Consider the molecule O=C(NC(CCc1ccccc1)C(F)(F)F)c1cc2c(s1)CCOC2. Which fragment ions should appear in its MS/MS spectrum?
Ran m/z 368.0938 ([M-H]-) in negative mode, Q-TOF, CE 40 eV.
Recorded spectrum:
109.012, 100 = C6H5S- | 139.022, 85 = C7H7OS- | 208.058, 49 = C11H8F2NO- | 188.052, 25 = C11H7FNO- | 103.996, 11 = C3F2NO- | 140.051, 5 = C10H6N- | 278.062, 2
